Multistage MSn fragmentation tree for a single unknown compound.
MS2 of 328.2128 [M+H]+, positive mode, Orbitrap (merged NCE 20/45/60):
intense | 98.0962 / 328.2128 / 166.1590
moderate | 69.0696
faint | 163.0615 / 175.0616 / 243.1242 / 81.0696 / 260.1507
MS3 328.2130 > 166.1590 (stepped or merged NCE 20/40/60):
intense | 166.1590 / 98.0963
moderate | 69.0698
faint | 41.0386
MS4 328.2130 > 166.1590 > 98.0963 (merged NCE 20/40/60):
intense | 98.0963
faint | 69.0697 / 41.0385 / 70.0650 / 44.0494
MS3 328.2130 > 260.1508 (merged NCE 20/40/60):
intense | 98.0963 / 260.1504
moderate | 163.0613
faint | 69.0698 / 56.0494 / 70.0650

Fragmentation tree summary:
C18H26N5O+ -(C7H6N4O)-> C11H20N+ -(C5H8)-> C6H12N+
C18H26N5O+ -(C5H8)-> C13H18N5O+
FORMULA	C18H25N5O
NAME	2-[(1-cyclopentylpiperidin-4-yl)methyl]-6-(1H-pyrazol-1-yl)-2,3-dihydropyridazin-3-one
SMILES	C1CN(C2CCCC2)CCC1Cn1nc(-n2cccn2)ccc1=O
